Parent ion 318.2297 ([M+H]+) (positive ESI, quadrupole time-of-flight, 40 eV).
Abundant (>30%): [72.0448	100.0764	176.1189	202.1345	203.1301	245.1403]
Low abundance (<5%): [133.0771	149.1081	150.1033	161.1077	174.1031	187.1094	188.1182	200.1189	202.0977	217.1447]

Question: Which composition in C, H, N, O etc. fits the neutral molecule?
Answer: C17H27N5O
Question: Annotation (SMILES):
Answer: CCN(CC)C(=O)N1CCN(c2ncc3c(n2)CCCC3)CC1
